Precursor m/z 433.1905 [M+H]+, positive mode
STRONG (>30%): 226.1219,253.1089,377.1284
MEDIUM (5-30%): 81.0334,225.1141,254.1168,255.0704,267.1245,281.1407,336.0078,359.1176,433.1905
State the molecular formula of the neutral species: C21H28N4O4S. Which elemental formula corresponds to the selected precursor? C21H29N4O4S+. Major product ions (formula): 377.1284 C17H21N4O4S+; 253.1089 C14H13N4O+; 225.1141 C13H13N4+. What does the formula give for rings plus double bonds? 10. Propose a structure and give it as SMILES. COCCOc1cc2nccc(Nc3n[nH]c(C)c3C)c2cc1S(=O)(=O)C(C)(C)C. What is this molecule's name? RIP2 kinase inhibitor 2. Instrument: Orbitrap ID-X. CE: NCE 20/30/60 merged.
